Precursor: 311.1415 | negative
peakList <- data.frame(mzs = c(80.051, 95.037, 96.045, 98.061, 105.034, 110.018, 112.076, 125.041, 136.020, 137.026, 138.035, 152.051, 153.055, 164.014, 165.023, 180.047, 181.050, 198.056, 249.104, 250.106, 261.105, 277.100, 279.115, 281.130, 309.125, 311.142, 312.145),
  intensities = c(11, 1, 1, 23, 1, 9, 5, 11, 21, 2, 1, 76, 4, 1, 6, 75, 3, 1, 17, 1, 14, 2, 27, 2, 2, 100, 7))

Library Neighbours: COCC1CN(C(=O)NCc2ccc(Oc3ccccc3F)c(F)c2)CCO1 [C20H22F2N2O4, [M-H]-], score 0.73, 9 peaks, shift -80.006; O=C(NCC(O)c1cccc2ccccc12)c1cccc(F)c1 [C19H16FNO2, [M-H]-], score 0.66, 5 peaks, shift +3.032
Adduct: [M-H]-
Candidate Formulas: C15H21FN2O4 (+0.8 ppm), C8H21FN8O2S (-1.4 ppm), C9H22FN6O3P (+4.1 ppm), C16H22F2N2S (+5.1 ppm); 36 CHNOPSFCl formulas within 10 ppm
Formula: C15H21FN2O4
Fragments: 279.115 C14H16FN2O3-, 261.105 C14H14FN2O2-, 249.104 C13H14FN2O2-, 180.047 C9H7FNO2-, 152.051 C8H7FNO-, 136.020 C7H3FNO-, 125.041 C7H6FO-, 98.061 C5H8NO-
Rdbe: 6
Groups: alcohol, methoxy, urea, benzene ring, pyrrolidine, aryl fluoride
Smiles: COc1ccc(CNC(=O)N2CC(OC)CC2CO)cc1F
Instrument: Bruker timsTOF Pro 2
Collision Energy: stepped 20/40/60 eV
Ccs: 177.0
